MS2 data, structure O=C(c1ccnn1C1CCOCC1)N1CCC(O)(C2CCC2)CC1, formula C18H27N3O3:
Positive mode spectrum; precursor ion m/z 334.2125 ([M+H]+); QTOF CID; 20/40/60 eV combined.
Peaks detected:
'334.2131' '639' C18H28N3O3+; '316.2022' '201' C18H26N3O2+; '250.1556' '95' C13H20N3O2+; '232.1451' '424' C13H18N3O+; '124.0515' '231' C5H6N3O+; '121.1021' '151' C9H13+; '112.0515' '169'; '109.0404' '70' C5H5N2O+; '95.0248' '999' C4H3N2O+; '93.0707' '123' C7H9+; '79.0546' '92' C6H7+; '77.0389' '54' C6H5+
CCS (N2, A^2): 183.4
